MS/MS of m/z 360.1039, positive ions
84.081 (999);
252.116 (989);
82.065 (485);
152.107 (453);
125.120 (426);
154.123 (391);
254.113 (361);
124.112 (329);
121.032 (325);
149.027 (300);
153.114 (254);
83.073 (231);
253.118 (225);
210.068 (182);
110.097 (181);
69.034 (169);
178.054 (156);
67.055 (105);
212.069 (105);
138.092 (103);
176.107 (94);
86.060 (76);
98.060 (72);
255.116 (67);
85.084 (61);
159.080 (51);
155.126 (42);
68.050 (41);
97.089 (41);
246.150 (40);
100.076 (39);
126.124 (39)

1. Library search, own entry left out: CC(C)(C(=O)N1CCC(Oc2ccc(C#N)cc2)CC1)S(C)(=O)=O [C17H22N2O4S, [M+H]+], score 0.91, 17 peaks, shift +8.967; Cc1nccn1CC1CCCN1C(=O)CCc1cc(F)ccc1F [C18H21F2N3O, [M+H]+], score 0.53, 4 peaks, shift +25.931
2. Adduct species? [M+H]+
3. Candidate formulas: C16H22ClNO4S (+2.3 ppm), C7H18F5N7S2 (-5.3 ppm), C20H13F4NO (+9.2 ppm); 99 CHNOPSFCl formulas within 10 ppm
4. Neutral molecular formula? C16H22ClNO4S
5. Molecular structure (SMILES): S(C)(=O)(=O)C(C)(C)C(=O)N1CCC(Oc2ccccc2Cl)CC1
6. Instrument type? Bruker timsTOF Pro 2
7. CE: 40 eV
8. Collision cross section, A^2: 179.8
